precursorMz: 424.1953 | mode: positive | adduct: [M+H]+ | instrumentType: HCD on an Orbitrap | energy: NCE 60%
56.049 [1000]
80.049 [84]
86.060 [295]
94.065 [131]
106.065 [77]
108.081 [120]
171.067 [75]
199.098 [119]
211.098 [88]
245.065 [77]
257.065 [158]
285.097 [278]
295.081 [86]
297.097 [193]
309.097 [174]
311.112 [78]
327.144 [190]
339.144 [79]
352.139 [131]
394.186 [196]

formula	C20H24F3N5O2
name	DLK-IN-1
smiles	C1OCC1N1CC2C(C1)C2c1cc(-c2cnc(N)c(OC(F)(F)F)c2)nn1C(C)C
